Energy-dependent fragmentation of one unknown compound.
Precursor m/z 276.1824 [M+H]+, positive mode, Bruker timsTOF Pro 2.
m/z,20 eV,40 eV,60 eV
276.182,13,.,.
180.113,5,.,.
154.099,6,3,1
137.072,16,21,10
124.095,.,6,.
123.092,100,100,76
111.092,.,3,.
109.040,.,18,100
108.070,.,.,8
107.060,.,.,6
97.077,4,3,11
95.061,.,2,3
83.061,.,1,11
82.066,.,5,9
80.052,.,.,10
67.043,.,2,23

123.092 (C7H11N2+) is most intense at low collision energy but is overtaken by 109.040 (C5H5N2O+) at high collision energy.
fragments: 137.072 C7H9N2O+, 123.092 C7H11N2+, 109.040 C5H5N2O+, 97.077 C5H9N2+, 83.061 C4H7N2+
formula: C14H21N5O
smiles: CCn1ncc(C(=O)NC(C)c2c(C)n[nH]c2C)c1C
